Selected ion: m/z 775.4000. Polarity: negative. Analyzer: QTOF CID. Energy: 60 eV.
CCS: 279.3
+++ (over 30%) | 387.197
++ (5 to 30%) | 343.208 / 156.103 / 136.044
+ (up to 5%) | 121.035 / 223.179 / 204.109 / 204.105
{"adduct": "[2M-H]-", "formula": "C18H32N2O5S", "groups": "carboxylic acid, amide, sulfonamide, piperidine", "smiles": "CCCCS(=O)(=O)N1CCC(C(=O)NC2(C(=O)O)CCC(C)CC2)CC1"}
